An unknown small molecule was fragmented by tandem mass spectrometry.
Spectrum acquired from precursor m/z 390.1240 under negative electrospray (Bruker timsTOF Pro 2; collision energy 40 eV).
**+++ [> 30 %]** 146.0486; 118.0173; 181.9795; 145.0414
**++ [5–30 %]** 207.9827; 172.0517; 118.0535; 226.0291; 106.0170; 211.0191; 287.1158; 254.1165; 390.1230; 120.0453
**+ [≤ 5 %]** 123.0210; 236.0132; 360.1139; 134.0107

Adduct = [M-H]-
Neutral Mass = 391.1314
Precursor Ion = C17H20N5O4S-
Fragments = 207.9827 C7H2N3O3S-; 145.0414 C8H5N2O-; 118.0535 C7H6N2-
Formula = C17H21N5O4S
Rdbe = 10
Groups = sulfonamide; pyridine; pyrazole
Smiles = CCc1noc2ncc(S(=O)(=O)NC3CCOC3c3cnn(CC)c3)cc12
